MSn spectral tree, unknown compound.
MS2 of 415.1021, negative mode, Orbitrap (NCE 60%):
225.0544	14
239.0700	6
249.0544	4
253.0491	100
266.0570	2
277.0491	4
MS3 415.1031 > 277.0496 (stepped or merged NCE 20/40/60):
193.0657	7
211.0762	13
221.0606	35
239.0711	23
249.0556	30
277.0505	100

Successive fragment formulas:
C21H19O9- -(C4H10O5)-> C17H9O4-
The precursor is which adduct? [M-H]-
Determine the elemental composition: C21H20O9
What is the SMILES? Cc1cc(O)c2c(c1)C(=O)c1cccc(OC3OC(CO)C(O)C(O)C3O)c1C2=O
Structure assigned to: Chrysophanol-8-O-beta-D-glucopyranoside
Reported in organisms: Rumex nepalensis, Rheum webbianum, Rheum palmatum and 6 more
